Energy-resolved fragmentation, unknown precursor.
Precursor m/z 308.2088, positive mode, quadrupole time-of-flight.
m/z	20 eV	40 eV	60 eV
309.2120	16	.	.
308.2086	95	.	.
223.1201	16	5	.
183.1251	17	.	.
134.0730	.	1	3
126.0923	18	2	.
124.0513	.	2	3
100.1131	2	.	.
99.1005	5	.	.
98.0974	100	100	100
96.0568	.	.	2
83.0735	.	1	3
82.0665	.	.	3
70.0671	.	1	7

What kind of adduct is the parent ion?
[M+H]+
Main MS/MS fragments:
223.1201 C10H15N4O2+, 183.1251 C8H15N4O+, 126.0923 C7H12NO+, 98.0974 C6H12N+
Give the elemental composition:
C15H25N5O2
Assigned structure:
CCN(CC(=O)N1CC(OC)CC1c1nc(C)n[nH]1)C1CC1
